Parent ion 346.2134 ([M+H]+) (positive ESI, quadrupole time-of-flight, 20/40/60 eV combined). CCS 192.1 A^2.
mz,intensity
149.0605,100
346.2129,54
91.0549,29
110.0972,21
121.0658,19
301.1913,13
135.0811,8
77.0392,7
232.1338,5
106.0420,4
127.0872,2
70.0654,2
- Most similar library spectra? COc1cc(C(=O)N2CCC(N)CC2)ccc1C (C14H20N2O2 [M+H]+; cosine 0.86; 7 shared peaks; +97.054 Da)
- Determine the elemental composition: C19H27N3O3
- Class-specific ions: 77.0392 = phenyl; 70.0654 = pyrrolinium (proline/pyrrolidine immonium)
- Calc. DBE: 8
- Canonical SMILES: COc1cc(C(=O)N2CCC(N3CCCC3C(N)=O)CC2)ccc1C
